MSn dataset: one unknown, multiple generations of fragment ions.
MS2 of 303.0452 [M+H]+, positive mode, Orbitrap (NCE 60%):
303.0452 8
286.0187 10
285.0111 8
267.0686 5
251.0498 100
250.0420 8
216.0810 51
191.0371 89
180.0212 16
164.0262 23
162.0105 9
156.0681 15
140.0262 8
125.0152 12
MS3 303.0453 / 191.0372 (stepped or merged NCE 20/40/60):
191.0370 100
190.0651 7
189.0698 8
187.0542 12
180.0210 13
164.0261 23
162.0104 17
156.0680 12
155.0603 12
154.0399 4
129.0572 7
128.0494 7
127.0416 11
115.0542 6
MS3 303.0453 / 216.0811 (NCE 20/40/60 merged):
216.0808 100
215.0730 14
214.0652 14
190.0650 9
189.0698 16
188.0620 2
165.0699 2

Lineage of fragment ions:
C16H13Cl2N2+, minus C6H5Cl gives C10H8ClN2+
C16H13Cl2N2+, minus Cl2H3N gives C16H10N+
formula: C16H12Cl2N2
smiles: Nc1nc2cc(Cl)ccc2cc1Cc1ccc(Cl)cc1
